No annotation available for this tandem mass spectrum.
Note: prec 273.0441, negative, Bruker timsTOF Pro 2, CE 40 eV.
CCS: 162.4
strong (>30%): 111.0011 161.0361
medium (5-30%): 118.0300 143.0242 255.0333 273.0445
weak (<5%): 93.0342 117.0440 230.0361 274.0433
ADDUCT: [M-H]-
FORMULA: C14H11ClN2O2
SMILES: NC(=O)c1ccc(NC(=O)c2ccc(Cl)cc2)cc1
NAME: 4-(4-chlorobenzamido)benzamide
